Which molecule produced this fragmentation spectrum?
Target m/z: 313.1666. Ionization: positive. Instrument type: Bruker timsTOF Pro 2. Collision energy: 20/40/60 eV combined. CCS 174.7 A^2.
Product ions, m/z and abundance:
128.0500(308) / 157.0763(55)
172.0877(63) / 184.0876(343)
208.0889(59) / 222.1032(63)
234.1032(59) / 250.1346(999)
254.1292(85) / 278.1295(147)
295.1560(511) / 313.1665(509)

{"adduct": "[M+H]+", "neutral_mass": "312.1586", "neutral_losses": "H2O (water) to 295.1560", "formula": "C17H20N4O2", "rdbe": "10", "groups": "amide, alcohol, aniline nitrogen, benzene ring, piperidine", "smiles": "NC(=O)CC1(O)CCCN(c2cnc(-c3ccccc3)cn2)C1"}
